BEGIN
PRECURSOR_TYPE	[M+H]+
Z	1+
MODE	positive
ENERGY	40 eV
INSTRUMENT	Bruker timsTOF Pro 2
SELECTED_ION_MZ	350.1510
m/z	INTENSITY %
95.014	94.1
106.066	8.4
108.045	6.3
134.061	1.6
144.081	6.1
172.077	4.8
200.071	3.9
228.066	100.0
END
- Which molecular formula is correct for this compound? C20H19N3O3
- Name: N-methyl-N-(2-{[1-(pyridin-3-yl)ethyl]carbamoyl}phenyl)furan-2-carboxamide
- Elucidated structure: CC(NC(=O)c1ccccc1N(C)C(=O)c1ccco1)c1cccnc1
